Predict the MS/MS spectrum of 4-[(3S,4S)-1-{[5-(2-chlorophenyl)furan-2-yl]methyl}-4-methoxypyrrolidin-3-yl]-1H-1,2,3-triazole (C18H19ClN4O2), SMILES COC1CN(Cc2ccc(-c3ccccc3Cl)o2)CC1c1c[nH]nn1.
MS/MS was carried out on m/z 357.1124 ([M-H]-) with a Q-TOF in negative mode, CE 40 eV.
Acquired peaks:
104.0385 = 4
106.0409 = 12
107.0487 = 27
108.0564 = 32
109.0279 = 9
118.0397 = 6
123.0435 = 5
124.0506 = 11
133.0514 = 14
135.0667 = 100
145.0518 = 7
167.0935 = 45
179.0259 = 5
204.0222 = 30
325.0876 = 34
357.1142 = 20
Collision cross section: 186.8
